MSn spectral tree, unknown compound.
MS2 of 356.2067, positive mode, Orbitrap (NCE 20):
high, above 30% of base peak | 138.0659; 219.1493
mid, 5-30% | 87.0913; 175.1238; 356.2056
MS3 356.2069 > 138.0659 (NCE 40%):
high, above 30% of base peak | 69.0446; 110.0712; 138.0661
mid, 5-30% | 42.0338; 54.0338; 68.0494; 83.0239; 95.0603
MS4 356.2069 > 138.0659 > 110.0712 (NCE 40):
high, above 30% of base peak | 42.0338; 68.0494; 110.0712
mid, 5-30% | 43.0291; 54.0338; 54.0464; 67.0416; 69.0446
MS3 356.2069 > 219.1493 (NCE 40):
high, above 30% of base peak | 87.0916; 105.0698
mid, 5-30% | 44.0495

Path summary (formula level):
C19H26N5O2+ -(C13H18N2O)-> C6H8N3O+ -(CO)-> C5H8N3+
C19H26N5O2+ -(C6H7N3O)-> C13H19N2O+
Adduct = [M+H]+
Formula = C19H25N5O2
Smiles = N(C(=O)N1CCN(C(=O)Cc2ccc(C)cc2)CC1)c1cc(C)nn1C
